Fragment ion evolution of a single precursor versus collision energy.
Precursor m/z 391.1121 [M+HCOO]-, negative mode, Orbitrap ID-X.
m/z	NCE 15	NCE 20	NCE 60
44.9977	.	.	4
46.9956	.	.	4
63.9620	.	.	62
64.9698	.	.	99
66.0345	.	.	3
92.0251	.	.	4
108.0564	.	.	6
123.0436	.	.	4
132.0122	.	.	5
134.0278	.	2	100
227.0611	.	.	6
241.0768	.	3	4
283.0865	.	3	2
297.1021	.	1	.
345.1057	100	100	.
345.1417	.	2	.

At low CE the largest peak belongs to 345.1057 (C13H21N4O3S2-); by high CE, 134.0278 (C4H8NO2S-) is largest.
Which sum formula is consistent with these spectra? C13H22N4O3S2
SMILES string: CSCC(C)(O)CNc1ccc(S(=O)(=O)NCC2CC2)nn1
